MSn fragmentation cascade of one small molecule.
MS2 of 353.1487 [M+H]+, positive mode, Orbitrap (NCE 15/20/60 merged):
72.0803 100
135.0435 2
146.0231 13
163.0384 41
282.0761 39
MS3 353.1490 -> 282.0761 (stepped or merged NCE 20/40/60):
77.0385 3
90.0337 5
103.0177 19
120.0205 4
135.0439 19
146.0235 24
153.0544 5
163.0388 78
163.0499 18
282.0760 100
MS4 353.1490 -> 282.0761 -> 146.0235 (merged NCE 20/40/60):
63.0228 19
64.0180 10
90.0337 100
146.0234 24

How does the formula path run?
C20H21N2O4+ -(C4H9N)-> C16H12NO4+ -(C8H8O2)-> C8H4NO2+
Question: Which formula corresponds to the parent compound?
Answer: C20H20N2O4
Question: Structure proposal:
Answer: COC(=O)c1ccc(C(=O)Nc2ccccc2C(=O)N2CCCC2)cc1
Question: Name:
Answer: methyl 4-{[2-(1-pyrrolidinylcarbonyl)anilino]carbonyl}benzoate
